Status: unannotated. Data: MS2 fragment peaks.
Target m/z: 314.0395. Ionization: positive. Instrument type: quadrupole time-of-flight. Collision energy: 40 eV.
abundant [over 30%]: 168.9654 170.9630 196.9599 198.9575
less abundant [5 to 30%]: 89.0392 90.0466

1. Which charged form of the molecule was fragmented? [M+H]+
2. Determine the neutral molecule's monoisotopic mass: 313.0314
3. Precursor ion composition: C13H17BrNO3+
4. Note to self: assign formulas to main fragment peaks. 196.9599 C8H6BrO+, 168.9654 C7H6Br+, 90.0466 C7H6+
5. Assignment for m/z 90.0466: C7H6+
6. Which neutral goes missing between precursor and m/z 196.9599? C5H11NO2
7. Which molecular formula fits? C13H16BrNO3
8. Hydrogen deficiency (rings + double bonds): 6
9. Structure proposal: CCCN(CC(=O)O)C(=O)c1cc(C)cc(Br)c1
